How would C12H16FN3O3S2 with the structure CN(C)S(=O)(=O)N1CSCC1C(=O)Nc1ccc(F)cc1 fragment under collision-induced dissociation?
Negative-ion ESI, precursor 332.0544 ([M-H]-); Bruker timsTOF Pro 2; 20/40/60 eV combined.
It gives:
84.975	18
108.012	11
110.041	16
196.023	100
332.054	30
